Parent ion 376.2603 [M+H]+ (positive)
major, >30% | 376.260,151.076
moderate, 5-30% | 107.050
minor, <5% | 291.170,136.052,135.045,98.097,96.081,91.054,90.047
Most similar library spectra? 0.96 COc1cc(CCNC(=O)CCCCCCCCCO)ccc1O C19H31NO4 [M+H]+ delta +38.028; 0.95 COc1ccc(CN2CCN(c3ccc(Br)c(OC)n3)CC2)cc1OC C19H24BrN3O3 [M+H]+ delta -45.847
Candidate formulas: C21H33N3O3 (+2.2 ppm), C11H31F2N9O3 (+3.3 ppm), C21H36ClF2N (+6.9 ppm), C19H32F3N3O (+8.7 ppm); 21 CHNOPSFCl formulas within 10 ppm
So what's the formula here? C21H33N3O3
Structural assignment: COc1ccc(CNC(=O)CN2CCC(N3CCCCC3)CC2)cc1OC
Proper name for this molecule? 2-{[1,4'-bipiperidin]-1'-yl}-N-[(3,4-dimethoxyphenyl)methyl]acetamide
Instrument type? Bruker timsTOF Pro 2
Collision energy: stepped 20/40/60 eV
CCS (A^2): 191.8
